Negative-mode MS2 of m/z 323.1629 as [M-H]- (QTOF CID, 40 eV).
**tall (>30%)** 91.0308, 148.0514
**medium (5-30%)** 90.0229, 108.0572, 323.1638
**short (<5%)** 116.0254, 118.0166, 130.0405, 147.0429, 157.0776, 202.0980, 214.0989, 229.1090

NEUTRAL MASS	324.1699
PRECURSOR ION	C17H19N6O-
FRAGMENTS	214.0989 C12H12N3O-, 148.0514 C7H6N3O-, 108.0572 C5H6N3-, 91.0308 C5H3N2-, 90.0229 C5H2N2-
FORMULA	C17H20N6O
RDBE	11
GROUPS	amide, nitrile, piperidine
SMILES	Cc1ccc(N2CCCC(N(C)C(=O)c3cc(C#N)c[nH]3)C2)nn1
NAME	4-cyano-N-methyl-N-[1-(6-methylpyridazin-3-yl)piperidin-3-yl]-1H-pyrrole-2-carboxamide
